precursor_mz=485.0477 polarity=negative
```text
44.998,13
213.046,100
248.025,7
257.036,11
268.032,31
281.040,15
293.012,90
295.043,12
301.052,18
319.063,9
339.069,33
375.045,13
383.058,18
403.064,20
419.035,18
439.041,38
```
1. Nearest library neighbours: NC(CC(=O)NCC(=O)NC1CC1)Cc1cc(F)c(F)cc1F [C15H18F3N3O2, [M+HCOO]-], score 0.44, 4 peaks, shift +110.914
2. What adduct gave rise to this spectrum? [M+HCOO]-
3. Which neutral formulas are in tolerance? C13H26ClO8PS2 (-0.1 ppm), C18H12ClF3N4O4 (-1.0 ppm), C18H18Cl2F4N2S (-2.0 ppm), C20H15ClF2O7 (+4.7 ppm); 184 CHNOPSFCl formulas within 5 ppm
4. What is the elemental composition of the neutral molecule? C18H12ClF3N4O4
5. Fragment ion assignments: 439.041 C18H11ClF3N4O4-; 419.035 C18H10ClF2N4O4-; 403.064 C18H10F3N4O4-; 383.058 C18H9F2N4O4-; 44.998 CHO2-
6. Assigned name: Delafloxacin
7. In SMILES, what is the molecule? Fc1cc(F)c(N)nc1-n1cc(C(=O)O)c(=O)c2cc(F)c(N3CC(O)C3)c(Cl)c21
8. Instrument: Orbitrap ID-X
9. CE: NCE 15/20/60 merged
